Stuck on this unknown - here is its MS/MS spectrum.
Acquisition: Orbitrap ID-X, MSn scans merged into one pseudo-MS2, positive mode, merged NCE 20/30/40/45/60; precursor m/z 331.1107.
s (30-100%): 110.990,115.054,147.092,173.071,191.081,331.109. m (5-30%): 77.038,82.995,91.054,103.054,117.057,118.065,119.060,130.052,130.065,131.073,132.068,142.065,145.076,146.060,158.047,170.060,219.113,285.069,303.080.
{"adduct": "[M+H]+", "neutral_mass": "330.1038", "fragments": "191.081 C10H11N2O2+, 173.071 C10H9N2O+, 147.092 C9H11N2+, 115.054 C9H7+, 110.990 C5H3OS+", "formula": "C17H18N2O3S", "smiles": "c1ccsc1C(=O)N1CCCc2cc(NC(=O)OCC)ccc21"}
